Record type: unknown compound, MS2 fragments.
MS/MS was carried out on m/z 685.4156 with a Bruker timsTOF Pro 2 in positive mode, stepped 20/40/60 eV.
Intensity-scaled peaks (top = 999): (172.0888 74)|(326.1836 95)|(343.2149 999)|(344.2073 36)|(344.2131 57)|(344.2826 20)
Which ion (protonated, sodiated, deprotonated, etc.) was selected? [2M+H]+. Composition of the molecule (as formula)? C19H26N4O2. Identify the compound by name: 3-[3-(1H-1,3-benzodiazol-1-yl)propanamido]-3-cyclohexylpropanamide. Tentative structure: NC(=O)CC(NC(=O)CCn1cnc2ccccc21)C1CCCCC1.
